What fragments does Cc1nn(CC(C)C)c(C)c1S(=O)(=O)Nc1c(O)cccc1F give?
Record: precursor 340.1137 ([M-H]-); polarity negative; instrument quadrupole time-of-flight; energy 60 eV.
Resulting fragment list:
m=94.054 i=25 / m=95.062 i=18 / m=149.109 i=4 / m=151.125 i=100
Ion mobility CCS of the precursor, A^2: 173.2
